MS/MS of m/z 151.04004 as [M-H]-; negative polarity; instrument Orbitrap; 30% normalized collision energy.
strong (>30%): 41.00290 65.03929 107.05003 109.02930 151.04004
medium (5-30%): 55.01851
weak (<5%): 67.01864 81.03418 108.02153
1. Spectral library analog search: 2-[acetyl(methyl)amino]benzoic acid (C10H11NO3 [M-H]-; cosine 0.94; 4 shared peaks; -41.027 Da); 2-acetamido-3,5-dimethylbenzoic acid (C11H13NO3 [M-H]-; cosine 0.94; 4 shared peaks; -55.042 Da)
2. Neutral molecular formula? C8H8O3
3. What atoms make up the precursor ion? C8H7O3-
4. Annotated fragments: 109.02930 C6H5O2-, 65.03929 C5H5-, 41.00290 C2HO-
5. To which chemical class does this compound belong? Carbonyl compounds
6. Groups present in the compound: ketone, phenol, benzene ring
7. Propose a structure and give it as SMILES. c1c(O)cc(O)cc1C(C)=O
8. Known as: 3',5'-Dihydroxyacetophenone
